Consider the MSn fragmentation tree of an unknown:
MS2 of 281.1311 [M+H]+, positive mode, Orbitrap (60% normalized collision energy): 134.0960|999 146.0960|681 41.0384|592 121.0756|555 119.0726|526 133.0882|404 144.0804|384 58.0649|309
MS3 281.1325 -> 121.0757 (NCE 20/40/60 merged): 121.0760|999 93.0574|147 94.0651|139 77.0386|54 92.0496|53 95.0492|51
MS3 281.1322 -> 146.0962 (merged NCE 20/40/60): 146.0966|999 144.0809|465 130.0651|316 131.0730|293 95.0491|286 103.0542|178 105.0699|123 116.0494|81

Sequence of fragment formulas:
C14H21N2O2S+ -(C4H9NO2S)-> C10H12N+
{"formula": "C14H20N2O2S", "smiles": "O=S(=O)(C1CC1)N1CCN(C)CC1c1ccccc1"}
